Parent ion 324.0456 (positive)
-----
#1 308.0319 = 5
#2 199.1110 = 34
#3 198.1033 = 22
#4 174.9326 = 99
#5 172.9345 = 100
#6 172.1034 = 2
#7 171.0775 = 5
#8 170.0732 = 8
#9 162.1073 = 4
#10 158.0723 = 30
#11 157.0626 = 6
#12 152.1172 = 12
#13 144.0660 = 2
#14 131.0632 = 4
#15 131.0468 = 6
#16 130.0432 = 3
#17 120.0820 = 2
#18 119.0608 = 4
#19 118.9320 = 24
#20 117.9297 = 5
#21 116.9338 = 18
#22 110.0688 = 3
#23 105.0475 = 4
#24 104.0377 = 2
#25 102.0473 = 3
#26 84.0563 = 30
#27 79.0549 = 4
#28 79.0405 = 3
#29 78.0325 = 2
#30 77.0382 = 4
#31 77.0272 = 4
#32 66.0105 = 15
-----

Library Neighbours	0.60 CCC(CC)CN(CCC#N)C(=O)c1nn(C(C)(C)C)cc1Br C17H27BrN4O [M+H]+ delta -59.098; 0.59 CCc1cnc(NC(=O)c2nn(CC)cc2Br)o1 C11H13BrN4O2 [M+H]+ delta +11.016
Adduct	[M+H]+
Formula	C12H14BrN5O
Smiles	O=C(Nc1cc(C2CCCC2)[nH]n1)c1[nH]ncc1Br
Instrument	Bruker timsTOF Pro 2
Collision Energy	60 eV
Ccs	169.5
